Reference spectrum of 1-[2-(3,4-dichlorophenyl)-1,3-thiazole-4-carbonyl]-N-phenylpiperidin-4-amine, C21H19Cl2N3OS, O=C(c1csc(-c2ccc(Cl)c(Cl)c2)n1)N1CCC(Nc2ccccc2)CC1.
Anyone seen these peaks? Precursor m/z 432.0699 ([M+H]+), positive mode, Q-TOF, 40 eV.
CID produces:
+++ above 30% of base peak: 255.939 | ++ 5-30%: 84.081; 284.965 | + below 5%: 227.944; 339.012
Ion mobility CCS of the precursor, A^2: 194.3
